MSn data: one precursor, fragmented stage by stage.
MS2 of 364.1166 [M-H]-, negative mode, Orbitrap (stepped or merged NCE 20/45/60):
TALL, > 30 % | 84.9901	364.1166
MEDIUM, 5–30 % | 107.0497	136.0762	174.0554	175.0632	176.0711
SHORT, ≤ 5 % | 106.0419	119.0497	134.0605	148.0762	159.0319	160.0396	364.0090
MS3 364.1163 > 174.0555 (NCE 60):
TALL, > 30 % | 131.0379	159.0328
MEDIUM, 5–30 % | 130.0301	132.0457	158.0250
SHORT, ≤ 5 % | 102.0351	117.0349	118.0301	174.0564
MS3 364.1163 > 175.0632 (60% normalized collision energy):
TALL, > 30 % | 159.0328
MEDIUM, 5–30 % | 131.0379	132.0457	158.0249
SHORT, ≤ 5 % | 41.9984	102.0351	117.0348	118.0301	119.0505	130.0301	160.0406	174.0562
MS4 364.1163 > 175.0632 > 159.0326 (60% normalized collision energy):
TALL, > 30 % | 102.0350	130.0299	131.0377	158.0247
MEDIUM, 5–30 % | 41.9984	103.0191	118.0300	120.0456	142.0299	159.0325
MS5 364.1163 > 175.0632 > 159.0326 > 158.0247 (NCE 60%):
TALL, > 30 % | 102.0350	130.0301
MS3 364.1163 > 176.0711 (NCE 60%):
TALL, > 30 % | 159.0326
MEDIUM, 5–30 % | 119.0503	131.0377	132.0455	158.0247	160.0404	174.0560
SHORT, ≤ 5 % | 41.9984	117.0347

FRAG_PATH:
C19H17F3NO3- -(C9H9F3O)-> C10H8NO2-
C19H17F3NO3- -(C9H8F3O)-> C10H9NO2- -(CH4)-> C9H5NO2- -(H)-> C9H4NO2-
C19H17F3NO3- -(C9H7F3O)-> C10H10NO2-
Question: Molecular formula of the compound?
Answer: C19H18F3NO3
Question: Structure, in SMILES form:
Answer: c1(CN(C)C(=O)C2CC2c2ccccc2OC(F)(F)F)cccc(O)c1
